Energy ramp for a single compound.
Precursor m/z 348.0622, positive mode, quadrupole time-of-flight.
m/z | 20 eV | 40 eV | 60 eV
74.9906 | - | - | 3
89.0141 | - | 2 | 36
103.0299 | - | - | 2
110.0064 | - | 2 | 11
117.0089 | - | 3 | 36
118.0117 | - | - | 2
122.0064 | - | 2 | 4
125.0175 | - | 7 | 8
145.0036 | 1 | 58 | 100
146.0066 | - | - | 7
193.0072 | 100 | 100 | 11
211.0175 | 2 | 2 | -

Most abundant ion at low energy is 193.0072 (C8H5N2O2S+); at high energy it is 145.0036 (C7HN2O2+).
Ion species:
[M+H]+
What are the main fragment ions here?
193.0072 C8H5N2O2S+; 145.0036 C7HN2O2+; 117.0089 C6HN2O+; 110.0064 C5H4NS+
Formula:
C16H11F2N3O2S
Deduced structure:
CSc1[nH]c(=O)c(C(=O)N2CCc3c(F)cc(F)cc32)cc1C#N
Give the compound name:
5-(4,6-difluoro-2,3-dihydro-1H-indole-1-carbonyl)-2-(methylsulfanyl)-6-oxo-1,6-dihydropyridine-3-carbonitrile
